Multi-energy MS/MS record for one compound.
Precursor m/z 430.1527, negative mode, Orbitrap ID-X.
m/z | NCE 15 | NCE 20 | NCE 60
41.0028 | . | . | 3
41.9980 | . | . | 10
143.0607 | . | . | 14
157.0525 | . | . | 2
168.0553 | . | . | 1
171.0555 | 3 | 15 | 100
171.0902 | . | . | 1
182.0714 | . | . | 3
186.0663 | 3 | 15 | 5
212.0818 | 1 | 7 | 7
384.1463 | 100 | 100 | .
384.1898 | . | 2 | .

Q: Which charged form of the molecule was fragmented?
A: [M+HCOO]-
Q: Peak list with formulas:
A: 384.1463 C22H18N5O2-
Q: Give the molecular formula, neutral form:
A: C22H19N5O2
Q: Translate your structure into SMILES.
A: c1ccccc1-c1ccc(=O)n(CCNC(=O)c2cc(-c3ccccc3)n[nH]2)n1
